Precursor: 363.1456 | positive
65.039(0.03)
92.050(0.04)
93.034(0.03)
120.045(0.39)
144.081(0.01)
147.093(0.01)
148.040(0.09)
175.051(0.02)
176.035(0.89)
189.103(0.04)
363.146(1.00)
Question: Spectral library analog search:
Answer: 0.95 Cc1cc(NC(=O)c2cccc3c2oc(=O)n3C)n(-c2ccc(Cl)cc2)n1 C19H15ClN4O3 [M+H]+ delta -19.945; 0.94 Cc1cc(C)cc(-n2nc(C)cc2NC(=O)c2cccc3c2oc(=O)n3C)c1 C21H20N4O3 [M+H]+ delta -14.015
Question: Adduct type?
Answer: [M+H]+
Question: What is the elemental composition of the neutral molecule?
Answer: C20H18N4O3
Question: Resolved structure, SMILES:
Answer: Cc1cc(NC(=O)c2cccc3c2oc(=O)n3C)n(-c2ccccc2C)n1
Question: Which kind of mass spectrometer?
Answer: Bruker timsTOF Pro 2
Question: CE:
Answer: stepped 20/40/60 eV
Question: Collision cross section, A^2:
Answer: 182.3
